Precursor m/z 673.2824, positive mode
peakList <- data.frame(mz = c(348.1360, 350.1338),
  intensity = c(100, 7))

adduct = [2M+Na]+
formula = C15H23N3O3S
precursor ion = C30H46N6NaO6S2+
instrument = Bruker timsTOF Pro 2
collision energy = 20 eV
ccs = 257.3
